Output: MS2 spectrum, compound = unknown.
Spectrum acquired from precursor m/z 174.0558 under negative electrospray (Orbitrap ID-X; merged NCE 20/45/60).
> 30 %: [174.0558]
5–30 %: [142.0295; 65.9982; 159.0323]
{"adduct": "[M-H]-", "formula": "C10H9NO2", "np_class": "Alkaloids; Tryptophan alkaloids", "name": "Methyl indole-3-carboxylate", "smiles": "COC(=O)c1c[nH]c2ccccc12", "reported_from": "Aristolochia kaempferi, Aristolochia cucurbitifolia"}
